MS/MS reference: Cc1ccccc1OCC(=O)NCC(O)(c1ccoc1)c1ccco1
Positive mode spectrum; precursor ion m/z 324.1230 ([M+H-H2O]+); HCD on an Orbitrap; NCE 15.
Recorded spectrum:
mz: [188.0705,324.1250,296.1283,160.0754,176.0706,121.0645,268.1331,148.0755,217.0730]
intensity: [100,79,54,46,32,26,12,10,8]
